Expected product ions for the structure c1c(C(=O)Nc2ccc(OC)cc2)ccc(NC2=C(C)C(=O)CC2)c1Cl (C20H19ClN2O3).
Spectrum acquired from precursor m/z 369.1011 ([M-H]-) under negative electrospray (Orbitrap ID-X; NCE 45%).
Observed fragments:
Dominant [> 30 %]: 219.045 | Intermediate [5–30 %]: 186.056 [C11H8NO2-] 200.035 220.053 [C12H11ClNO-] 235.040 247.040 318.100 [C19H14N2O3-] 369.100 [C20H18ClN2O3-]
